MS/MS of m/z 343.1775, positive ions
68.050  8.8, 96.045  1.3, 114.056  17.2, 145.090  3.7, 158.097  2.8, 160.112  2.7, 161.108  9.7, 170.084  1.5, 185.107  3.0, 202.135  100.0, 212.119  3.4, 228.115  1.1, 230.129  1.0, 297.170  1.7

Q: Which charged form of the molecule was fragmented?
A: [M+H]+
Q: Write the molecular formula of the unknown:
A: C18H22N4O3
Q: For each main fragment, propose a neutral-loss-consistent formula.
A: 212.119 C13H14N3+, 202.135 C12H16N3+, 185.107 C12H13N2+, 114.056 C5H8NO2+, 68.050 C4H6N+
Q: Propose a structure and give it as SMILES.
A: Cc1cc(C)cc(-n2nc(NC(=O)C3CCC(C(=O)O)N3)cc2C)c1
Q: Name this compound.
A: (2S,5R)-5-{[1-(3,5-dimethylphenyl)-5-methyl-1H-pyrazol-3-yl]carbamoyl}pyrrolidine-2-carboxylic acid
Q: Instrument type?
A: Bruker timsTOF Pro 2
Q: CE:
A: 40 eV
Q: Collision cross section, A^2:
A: 187.3
